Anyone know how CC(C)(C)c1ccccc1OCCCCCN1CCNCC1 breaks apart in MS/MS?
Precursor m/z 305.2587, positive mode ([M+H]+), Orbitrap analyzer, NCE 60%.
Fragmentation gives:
{"mz": [44.0493, 56.0493, 57.0697, 58.0649, 69.0696, 70.0649, 84.0805, 87.0914, 91.0540, 98.0962, 99.0915, 107.0490, 112.1119, 114.1276, 121.0647, 155.1543], "intensity": [0.31, 0.24, 0.20, 0.38, 0.26, 0.27, 0.10, 0.18, 0.24, 0.12, 1.00, 0.09, 0.49, 0.35, 0.19, 0.18], "annotation": ["C2H6N+", "C3H6N+", "C4H9+", "C3H8N+", "C5H9+", "C4H8N+", "C5H10N+", "C4H11N2+", "C7H7+", "C6H12N+", "C5H11N2+", "C7H7O+", "C7H14N+", "C7H16N+", "C8H9O+", "C9H19N2+"]}
